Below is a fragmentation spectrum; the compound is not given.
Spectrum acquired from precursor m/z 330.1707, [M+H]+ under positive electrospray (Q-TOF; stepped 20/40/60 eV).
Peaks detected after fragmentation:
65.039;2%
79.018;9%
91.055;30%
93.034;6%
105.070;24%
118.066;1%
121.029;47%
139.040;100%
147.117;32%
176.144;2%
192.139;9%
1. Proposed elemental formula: C19H23NO4
2. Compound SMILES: CCC(C)C(C(=O)NCc1cc(C(=O)O)c(C)o1)c1ccccc1
3. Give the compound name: 2-methyl-5-[(3-methyl-2-phenylpentanamido)methyl]furan-3-carboxylic acid
